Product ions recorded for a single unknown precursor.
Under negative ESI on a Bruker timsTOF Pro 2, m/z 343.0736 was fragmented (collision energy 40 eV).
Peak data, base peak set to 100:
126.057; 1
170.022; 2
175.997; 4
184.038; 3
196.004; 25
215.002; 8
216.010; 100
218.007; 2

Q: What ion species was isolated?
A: [M-H]-
Q: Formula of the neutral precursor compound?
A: C15H15F3N2O2S
Q: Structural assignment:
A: Cc1c(C(=O)NCC2(O)CCC2)sc2nc(C(F)(F)F)ccc12
